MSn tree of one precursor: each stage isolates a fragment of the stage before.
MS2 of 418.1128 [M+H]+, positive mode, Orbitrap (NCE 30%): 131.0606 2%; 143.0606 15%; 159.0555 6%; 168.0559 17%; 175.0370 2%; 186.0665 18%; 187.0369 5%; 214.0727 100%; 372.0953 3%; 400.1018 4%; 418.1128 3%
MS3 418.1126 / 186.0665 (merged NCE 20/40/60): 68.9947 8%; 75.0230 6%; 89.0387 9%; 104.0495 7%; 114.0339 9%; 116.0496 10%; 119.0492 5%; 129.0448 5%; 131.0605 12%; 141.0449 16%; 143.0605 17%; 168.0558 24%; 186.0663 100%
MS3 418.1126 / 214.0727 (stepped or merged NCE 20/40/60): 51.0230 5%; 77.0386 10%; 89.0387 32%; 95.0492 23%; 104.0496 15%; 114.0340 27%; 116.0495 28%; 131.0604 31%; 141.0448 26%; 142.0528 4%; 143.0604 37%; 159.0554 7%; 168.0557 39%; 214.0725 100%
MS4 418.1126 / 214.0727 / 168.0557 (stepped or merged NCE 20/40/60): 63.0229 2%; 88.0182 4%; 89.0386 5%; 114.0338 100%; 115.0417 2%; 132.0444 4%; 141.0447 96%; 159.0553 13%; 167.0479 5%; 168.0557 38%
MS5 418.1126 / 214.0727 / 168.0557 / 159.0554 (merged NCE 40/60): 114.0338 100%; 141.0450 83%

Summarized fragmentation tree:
C19H15F3N5O3+, minus C9H7F3O2 gives C10H8N5O+, minus H2N2O gives C10H6N3+
Formula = C19H14F3N5O3
Smiles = O=c1c2nnn(-c3ccccc3)c2ncn1CC(O)c1ccc(OC(F)(F)F)cc1
